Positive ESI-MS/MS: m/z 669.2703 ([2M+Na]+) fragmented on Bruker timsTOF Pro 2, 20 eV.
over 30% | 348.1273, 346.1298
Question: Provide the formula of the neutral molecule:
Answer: C16H22ClN3O2
